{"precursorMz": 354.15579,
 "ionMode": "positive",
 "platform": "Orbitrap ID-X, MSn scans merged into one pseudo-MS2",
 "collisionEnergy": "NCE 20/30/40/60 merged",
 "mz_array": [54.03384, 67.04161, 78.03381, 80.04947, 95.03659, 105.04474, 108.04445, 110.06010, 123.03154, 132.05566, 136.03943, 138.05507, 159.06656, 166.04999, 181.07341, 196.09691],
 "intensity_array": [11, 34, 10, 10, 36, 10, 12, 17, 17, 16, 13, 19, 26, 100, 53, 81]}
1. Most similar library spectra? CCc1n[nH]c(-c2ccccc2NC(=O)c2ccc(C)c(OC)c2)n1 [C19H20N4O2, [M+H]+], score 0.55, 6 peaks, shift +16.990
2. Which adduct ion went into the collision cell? [M+H]+
3. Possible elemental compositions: C18H19N5O3 (-0.8 ppm), C17H27Cl2F2N (-1.0 ppm), C14H23F3N3O2P (+1.5 ppm), C10H21ClFN9O2 (-1.6 ppm); 25 CHNOPSFCl formulas within 5 ppm
4. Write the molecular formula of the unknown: C18H19N5O3
5. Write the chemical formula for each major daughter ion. 159.06656 C8H7N4+, 132.05566 C7H6N3+
6. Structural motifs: methoxy; guanidine; benzene ring; imidazole
7. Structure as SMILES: c1(C2N=C(N)Nc3nc4ccccc4n32)cc(OC)c(OC)cc1OC
